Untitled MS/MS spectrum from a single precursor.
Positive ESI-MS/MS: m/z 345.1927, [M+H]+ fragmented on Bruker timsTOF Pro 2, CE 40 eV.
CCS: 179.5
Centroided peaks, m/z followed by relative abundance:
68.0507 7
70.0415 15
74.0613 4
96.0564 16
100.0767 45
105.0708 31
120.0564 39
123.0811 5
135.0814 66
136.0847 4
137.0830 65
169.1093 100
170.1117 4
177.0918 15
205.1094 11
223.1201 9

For [M+H]+ the neutral molecule weighs 345.1927 - 1.0073 = 344.1854.
43 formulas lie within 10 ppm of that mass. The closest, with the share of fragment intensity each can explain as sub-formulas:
C15H25FN4O4 -1.6 ppm, 100%
C18H24N4O3 +1.7 ppm, 99%
C11H21FN10O2 +6.2 ppm, 100%
Tied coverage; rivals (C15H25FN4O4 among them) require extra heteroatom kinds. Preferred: C18H24N4O3, +1.7 ppm, RDBE 9.
Reading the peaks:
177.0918 C11H13O2+, loss of C7H12N4O
169.1093 C7H13N4O+, loss of C11H12O2
137.0830 C6H9N4+, loss of C12H16O3
135.0814 C9H11O+, loss of C9H14N4O2
120.0564 C6H6N3+, loss of C12H19NO3
105.0708 C8H9+, loss of C10H16N4O3
100.0767 C5H10NO+, loss of C13H15N3O2
96.0564 C4H6N3+, loss of C14H19NO3
70.0415 C2H4N3+, loss of C16H21NO3
Portions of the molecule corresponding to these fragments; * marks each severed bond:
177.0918 *C(=O)CCOc1ccc(C)cc1C
169.1093 *N1CC(OC)CC1c1ncn[nH]1
137.0830 *C1CC(c2ncn[nH]2)N(*)C1
135.0814 *COc1ccc(C)cc1C
Answer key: 3-(2,4-dimethylphenoxy)-1-[(2S,4R)-4-methoxy-2-(1H-1,2,4-triazol-5-yl)pyrrolidin-1-yl]propan-1-one (C18H24N4O3); SMILES COC1CC(c2ncn[nH]2)N(C(=O)CCOc2ccc(C)cc2C)C1
Note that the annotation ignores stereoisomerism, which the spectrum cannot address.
